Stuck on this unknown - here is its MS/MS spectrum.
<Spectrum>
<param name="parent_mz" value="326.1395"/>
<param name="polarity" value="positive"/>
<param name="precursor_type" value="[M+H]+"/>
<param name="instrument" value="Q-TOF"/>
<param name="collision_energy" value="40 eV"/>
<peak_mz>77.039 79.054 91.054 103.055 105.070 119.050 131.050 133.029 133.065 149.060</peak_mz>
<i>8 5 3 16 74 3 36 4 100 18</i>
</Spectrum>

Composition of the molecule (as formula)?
C19H19NO4
Structure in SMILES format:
O=C(O)c1ccc(CCNC(=O)C2CCOc3ccccc32)cc1
